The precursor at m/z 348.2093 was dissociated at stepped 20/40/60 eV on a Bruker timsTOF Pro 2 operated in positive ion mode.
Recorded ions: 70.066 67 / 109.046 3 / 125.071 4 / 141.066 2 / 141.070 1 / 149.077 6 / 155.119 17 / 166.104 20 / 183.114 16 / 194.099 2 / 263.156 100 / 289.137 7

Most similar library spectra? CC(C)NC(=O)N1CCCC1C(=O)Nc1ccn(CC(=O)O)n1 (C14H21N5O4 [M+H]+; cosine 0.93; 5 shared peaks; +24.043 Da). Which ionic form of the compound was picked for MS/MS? [M+H]+. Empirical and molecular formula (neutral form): C19H26FN3O2. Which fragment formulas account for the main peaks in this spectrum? 263.156 C15H20FN2O+; 166.104 C10H13FN+; 70.066 C4H8N+. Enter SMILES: CC(C)NC(=O)N1CCCC1C(=O)N1CCC(c2ccc(F)cc2)C1.
